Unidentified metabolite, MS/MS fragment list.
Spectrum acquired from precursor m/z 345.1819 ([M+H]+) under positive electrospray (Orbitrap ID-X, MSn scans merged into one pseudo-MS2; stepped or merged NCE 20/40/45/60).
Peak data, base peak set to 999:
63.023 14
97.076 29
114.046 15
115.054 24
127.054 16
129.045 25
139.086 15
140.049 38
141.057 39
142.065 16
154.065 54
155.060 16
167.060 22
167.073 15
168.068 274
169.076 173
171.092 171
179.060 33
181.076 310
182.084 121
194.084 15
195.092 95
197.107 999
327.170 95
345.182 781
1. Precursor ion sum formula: C20H21N6+
2. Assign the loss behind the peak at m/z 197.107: C7H8N4
3. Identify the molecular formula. C20H20N6
4. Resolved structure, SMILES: Cn1c(N2CCC(c3ccc4cccnc4n3)CC2)nc2cccnc21
